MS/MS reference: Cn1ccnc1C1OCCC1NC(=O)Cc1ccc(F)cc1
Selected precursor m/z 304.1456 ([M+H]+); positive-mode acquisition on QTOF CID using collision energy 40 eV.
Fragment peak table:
m/z (Th):
83.0611 86.0610 95.0610 97.0768 109.0455 109.0769 121.0768 123.0559 123.0920 133.0765 138.1033 148.0875 150.1032 151.0906 168.1141 286.1359
Intensity:
0.08 0.05 0.04 0.08 0.48 0.11 0.08 0.09 0.36 0.06 0.40 0.06 1.00 0.38 0.22 0.04
ann:
[C4H7N2+] [C4H8NO+] - [C5H9N2+] [C7H6F+] - - - [C7H11N2+] [C8H9N2+] - - - - - [C16H17FN3O+]
